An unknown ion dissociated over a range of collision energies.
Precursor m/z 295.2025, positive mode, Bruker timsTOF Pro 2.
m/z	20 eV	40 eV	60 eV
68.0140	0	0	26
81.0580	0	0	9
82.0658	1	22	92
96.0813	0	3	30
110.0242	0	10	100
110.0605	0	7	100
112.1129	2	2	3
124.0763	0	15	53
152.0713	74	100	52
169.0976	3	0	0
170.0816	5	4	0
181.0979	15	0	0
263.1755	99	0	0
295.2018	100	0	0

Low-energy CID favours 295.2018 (C16H27N2O3+), whereas high-energy CID favours 110.0605 (C6H8NO+).
adduct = [M+H]+
fragments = 263.1755 C15H23N2O2+, 181.0979 C9H13N2O2+, 152.0713 C8H10NO2+, 124.0763 C7H10NO+, 110.0605 C6H8NO+, 110.0242 C5H4NO2+, 96.0813 C6H10N+, 82.0658 C5H8N+
formula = C16H26N2O3
smiles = COC1CCN(C(=O)c2nc(C(C)C)oc2C)CC1(C)C
